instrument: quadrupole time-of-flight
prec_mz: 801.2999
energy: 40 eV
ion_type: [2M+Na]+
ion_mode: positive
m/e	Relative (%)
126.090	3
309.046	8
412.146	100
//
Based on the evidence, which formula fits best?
C17H22F3N3O4
Precursor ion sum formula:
C34H44F6N6NaO8+
What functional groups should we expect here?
lactam, alcohol, urea, benzene ring, trifluoromethyl
Any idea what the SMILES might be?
CCC(CO)N(C)C(=O)NC1CCN(c2cccc(OC(F)(F)F)c2)C1=O
